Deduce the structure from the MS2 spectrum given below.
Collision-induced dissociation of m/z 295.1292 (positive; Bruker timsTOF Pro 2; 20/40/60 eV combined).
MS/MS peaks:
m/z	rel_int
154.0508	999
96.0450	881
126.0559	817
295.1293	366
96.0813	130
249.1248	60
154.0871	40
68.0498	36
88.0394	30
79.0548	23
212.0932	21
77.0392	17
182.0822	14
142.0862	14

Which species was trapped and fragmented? [M+H]+. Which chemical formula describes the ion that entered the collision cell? C14H19N2O5+. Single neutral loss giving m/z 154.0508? C7H11NO2. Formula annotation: C14H18N2O5. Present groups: carboxylic acid; amide; piperidine; pyrrolidine. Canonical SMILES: Cc1cc(COCC(=O)N2C3CCC(C3)C2C(=O)O)no1. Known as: (1R,3S,4S)-2-{2-[(5-methyl-1,2-oxazol-3-yl)methoxy]acetyl}-2-azabicyclo[2.2.1]heptane-3-carboxylic acid.
